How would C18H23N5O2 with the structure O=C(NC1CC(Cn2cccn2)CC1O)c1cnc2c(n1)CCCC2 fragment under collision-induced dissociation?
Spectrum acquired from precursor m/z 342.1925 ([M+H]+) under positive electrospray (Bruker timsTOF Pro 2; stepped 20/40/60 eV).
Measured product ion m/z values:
**medium** 77.040, 147.092, 256.145, 69.046, 274.156, 160.088, 106.066, 161.072, 178.098
**large** 324.183, 133.077, 342.193, 79.055
Ion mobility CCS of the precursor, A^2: 187.2
